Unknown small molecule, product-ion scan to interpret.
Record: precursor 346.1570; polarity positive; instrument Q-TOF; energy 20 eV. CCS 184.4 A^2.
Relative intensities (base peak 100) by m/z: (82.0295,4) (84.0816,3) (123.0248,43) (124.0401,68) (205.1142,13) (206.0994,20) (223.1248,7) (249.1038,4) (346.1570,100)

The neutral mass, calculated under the [M+H]+ assumption, is 346.1570 - 1.0073 = 345.1497 Da.
For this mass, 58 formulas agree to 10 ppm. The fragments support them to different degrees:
C9H22F2N7O3P +2.2 ppm, 100%
C16H25FNO4P -2.3 ppm, 100%
C18H20FN3O3 +2.5 ppm, 100%
C13H21ClFN7O +5.0 ppm, 100%
C12H21FN7O2P +5.5 ppm, 100%
Rather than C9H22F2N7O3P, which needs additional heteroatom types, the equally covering C18H20FN3O3 is selected (+2.5 ppm, RDBE 10).
Interpretation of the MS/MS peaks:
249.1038 C13H14FN2O2+, loss of C5H7NO
223.1248 C12H16FN2O+, loss of C6H5NO2
206.0994 C12H13FNO+, loss of C6H8N2O2
205.1142 C12H14FN2+, loss of C6H7NO3
123.0248 C7H4FO+, loss of C11H17N3O2
84.0816 C5H10N+, loss of C13H11FN2O3; tetrahydropyridinium (piperidine type)
Our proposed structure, Cc1noc(C)c1C(=O)NC1CCN(C(=O)c2ccccc2F)CC1, matches the formula C18H20FN3O3.
